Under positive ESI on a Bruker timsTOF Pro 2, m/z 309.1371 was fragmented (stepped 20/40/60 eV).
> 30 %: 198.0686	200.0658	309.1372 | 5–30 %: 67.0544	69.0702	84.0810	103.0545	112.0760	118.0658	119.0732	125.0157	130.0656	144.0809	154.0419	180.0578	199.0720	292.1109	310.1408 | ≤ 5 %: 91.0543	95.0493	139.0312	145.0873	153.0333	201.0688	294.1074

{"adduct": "[M+H]+", "neutral_mass": "308.1292", "precursor_ion": "C16H22ClN2O2+", "fragments": "198.0686 C10H13ClNO+; 180.0578 C10H11ClN+; 144.0809 C10H10N+; 130.0656 C9H8N+; 118.0658 C8H8N+; 112.0760 C6H10NO+; 84.0810 C5H10N+; 67.0544 C5H7+", "formula": "C16H21ClN2O2", "smiles": "NC1CCCC1C(=O)N1CCOC(c2ccccc2Cl)C1"}
